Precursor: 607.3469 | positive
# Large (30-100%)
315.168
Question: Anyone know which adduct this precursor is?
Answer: [2M+Na]+
Question: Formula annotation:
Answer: C16H24N2O3
Question: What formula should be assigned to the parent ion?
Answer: C32H48N4NaO6+
Question: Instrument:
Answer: Bruker timsTOF Pro 2
Question: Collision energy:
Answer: 40 eV
Question: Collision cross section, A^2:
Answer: 257.5
